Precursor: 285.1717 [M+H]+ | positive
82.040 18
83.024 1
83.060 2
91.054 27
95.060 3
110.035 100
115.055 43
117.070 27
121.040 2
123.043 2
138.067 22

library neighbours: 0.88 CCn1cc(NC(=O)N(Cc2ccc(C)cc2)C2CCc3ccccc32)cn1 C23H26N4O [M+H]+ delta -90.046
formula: C16H20N4O
precursor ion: C16H21N4O+
fragments: 138.067 C6H8N3O+; 117.070 C9H9+; 115.055 C9H7+; 110.035 C4H4N3O+; 91.054 C7H7+
smiles: CCn1cc(NC(=O)N(C)C2Cc3ccccc3C2)cn1
instrument: Bruker timsTOF Pro 2
collision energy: 60 eV
ccs: 169.3
